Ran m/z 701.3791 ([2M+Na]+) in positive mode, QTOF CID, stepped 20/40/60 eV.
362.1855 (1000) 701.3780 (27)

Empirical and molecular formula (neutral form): C20H25N3O2. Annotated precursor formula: C40H50N6NaO4+. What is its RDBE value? 10.
